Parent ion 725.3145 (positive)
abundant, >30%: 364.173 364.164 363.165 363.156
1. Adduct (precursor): [2M+H]+
2. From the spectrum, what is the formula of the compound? C18H20F2N4O2
3. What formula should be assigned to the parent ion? C36H41F4N8O4+
4. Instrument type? Bruker timsTOF Pro 2
5. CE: 40 eV
